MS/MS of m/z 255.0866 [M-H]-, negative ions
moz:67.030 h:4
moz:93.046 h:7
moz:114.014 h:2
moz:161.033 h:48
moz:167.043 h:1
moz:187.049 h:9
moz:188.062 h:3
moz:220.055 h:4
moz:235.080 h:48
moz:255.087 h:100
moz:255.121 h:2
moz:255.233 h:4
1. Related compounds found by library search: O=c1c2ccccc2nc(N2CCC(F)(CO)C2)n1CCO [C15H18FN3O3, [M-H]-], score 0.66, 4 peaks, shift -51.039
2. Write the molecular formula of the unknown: C11H11F3N4
3. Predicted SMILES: CC(Nc1ccc(C(F)(F)F)cn1)c1cn[nH]c1
4. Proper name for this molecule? N-[1-(1H-pyrazol-4-yl)ethyl]-5-(trifluoromethyl)pyridin-2-amine
5. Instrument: Bruker timsTOF Pro 2
6. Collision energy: 20 eV
7. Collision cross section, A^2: 152.9
